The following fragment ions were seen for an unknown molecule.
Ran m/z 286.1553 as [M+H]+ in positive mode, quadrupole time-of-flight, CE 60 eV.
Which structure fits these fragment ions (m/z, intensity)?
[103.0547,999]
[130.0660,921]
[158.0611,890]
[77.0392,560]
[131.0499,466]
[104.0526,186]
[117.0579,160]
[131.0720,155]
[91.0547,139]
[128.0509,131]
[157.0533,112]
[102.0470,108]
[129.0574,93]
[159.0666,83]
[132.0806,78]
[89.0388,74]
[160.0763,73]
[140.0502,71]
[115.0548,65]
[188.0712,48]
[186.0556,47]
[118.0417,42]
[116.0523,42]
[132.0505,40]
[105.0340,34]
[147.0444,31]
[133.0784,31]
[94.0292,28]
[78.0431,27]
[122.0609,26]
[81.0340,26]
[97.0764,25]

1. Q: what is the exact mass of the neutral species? 285.1477
2. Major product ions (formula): 158.0611 C10H8NO+, 130.0660 C9H8N+, 128.0509 C9H6N+, 117.0579 C8H7N+, 77.0392 C6H5+
3. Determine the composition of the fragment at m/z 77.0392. C6H5+
4. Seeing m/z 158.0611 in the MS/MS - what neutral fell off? C6H12N2O
5. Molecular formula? C16H19N3O2
6. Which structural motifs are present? amide, tertiary amine, pyridine, piperazine, furan
7. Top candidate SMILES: Cc1nc(-c2ccco2)ccc1C(=O)N1CCN(C)CC1
